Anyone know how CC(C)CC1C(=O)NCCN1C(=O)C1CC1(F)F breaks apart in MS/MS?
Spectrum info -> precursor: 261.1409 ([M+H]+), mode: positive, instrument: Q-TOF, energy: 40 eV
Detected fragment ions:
peaks = [
    (77.0207,11,"C3H3F2+"),
    (80.0504,3),
    (86.0978,3,"C5H12N+"),
    (87.0246,3,"C4H4FO+"),
    (98.0607,56,"C5H8NO+"),
    (100.0562,10,"C5H7FN+"),
    (105.0155,100,"C4H3F2O+"),
    (128.0507,3,"C6H7FNO+"),
    (148.0577,94,"C6H8F2NO+"),
    (157.0778,4),
    (166.1236,3)
]
CCS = 157.5
